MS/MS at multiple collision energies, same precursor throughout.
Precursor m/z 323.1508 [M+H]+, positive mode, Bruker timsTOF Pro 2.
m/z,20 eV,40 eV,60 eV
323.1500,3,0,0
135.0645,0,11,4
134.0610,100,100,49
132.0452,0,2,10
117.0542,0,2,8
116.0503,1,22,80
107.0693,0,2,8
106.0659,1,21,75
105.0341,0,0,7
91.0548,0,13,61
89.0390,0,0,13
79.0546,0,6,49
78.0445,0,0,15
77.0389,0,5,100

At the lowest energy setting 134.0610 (C8H8NO+) is the base peak; at the highest, 77.0389 (C6H5+) is.
Fragments: 134.0610 C8H8NO+, 132.0452 C8H6NO+, 116.0503 C8H6N+, 106.0659 C7H8N+, 91.0548 C7H7+, 89.0390 C7H5+, 79.0546 C6H7+, 77.0389 C6H5+
Formula: C18H18N4O2
Smiles: C1CC(Oc2ccc(C#N)cn2)CN1C(=O)c1ccccc1NC
Name: 6-({1-[2-(methylamino)benzoyl]pyrrolidin-3-yl}oxy)pyridine-3-carbonitrile
